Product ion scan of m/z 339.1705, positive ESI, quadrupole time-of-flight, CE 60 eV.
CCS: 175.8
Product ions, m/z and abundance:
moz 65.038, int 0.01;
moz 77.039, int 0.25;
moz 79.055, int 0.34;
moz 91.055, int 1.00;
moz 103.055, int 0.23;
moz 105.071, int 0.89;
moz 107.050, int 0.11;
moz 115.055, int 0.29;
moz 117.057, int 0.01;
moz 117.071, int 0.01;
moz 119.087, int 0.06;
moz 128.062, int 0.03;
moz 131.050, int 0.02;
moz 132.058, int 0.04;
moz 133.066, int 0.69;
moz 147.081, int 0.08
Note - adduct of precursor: [M+H]+
Assigned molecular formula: C20H22N2O3
What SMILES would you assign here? C1c2ccccc2C(NC(=O)NC(C)C2COc3ccccc32)C1O
Compound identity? 1-[1-(2,3-dihydro-1-benzofuran-3-yl)ethyl]-3-[(1R,2S)-2-hydroxy-2,3-dihydro-1H-inden-1-yl]urea
